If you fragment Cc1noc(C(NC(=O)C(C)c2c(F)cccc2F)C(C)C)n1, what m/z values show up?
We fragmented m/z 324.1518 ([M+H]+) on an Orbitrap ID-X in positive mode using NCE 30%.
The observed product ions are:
Big peaks, over 30%:
72.080 141.051
Mid-size peaks, 5 to 30%:
139.086
Small peaks, up to 5%:
156.113 207.033
